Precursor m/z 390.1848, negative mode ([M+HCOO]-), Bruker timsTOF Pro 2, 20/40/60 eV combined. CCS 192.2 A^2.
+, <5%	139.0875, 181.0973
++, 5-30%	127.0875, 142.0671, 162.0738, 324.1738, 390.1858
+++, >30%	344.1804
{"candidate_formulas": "C16H25F2N3O3 (+0.6 ppm), C18H29ClFNO2 (-1.4 ppm), C13H26F3N3O4 (-2.7 ppm), C9H22F3N9O2 (+5.0 ppm); 39 CHNOPSFCl formulas within 10 ppm", "formula": "C16H25F2N3O3", "fragments": "344.1804 C16H24F2N3O3-, 162.0738 C7H10F2NO-, 142.0671 C7H9FNO-, 127.0875 C6H11N2O-", "smiles": "C(=O)(NCCC(=O)N1CCN(C(C)=O)CC1)C1CCC(F)(F)CC1"}
